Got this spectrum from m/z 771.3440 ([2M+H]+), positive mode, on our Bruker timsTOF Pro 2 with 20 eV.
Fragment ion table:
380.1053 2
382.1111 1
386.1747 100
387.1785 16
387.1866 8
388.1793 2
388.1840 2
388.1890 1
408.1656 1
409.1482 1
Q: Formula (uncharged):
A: C22H24FNO4
